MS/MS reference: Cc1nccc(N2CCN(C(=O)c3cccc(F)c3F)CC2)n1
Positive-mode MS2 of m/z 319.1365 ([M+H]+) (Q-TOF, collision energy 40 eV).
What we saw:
big peaks (over 30%): 141.015 / 210.073
mid-size peaks (5 to 30%): 136.088 / 146.041 / 190.067 / 319.137
small peaks (up to 5%): 95.061 / 109.077 / 113.020
Ion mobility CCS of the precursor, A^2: 173.3
